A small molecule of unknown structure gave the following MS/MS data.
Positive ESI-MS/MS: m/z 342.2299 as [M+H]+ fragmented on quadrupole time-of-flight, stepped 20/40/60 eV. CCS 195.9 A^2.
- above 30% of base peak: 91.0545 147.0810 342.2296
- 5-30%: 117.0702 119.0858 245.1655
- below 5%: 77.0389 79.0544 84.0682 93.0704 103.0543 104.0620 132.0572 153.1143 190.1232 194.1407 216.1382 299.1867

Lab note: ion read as [M+H]+, so M = 342.2299 - 1.0073 = 341.2226 Da.
Candidate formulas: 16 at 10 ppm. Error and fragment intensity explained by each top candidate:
C16H28FN5O2 -0.2 ppm, 92%
C17H32N3O2P -1.7 ppm, 90%
C19H27N5O +3.1 ppm, 100%
C16H31N5OS -6.8 ppm, 92%
Fragment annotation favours C19H27N5O, with a +3.1 ppm error and RDBE of 9.
Interpretation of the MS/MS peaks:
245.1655 C15H21N2O+, loss of C4H7N3
147.0810 C10H11O+, loss of C9H17N5
119.0858 C9H11+, loss of C10H17N5O
117.0702 C9H9+, loss of C10H19N5O
91.0545 C7H7+, loss of C12H21N5O; benzyl/tropylium
Here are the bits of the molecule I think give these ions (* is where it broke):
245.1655 *CN1CCN(C(=O)c2ccc(C(C)C)cc2)CC1
147.0810 *C(=O)c1ccc(C(C)C)cc1
119.0858 *c1ccc(C(C)C)cc1
117.0702 *c1ccc(C(C)C)cc1
It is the C19H27N5O compound drawn as CCc1nc(CN2CCN(C(=O)c3ccc(C(C)C)cc3)CC2)n[nH]1.
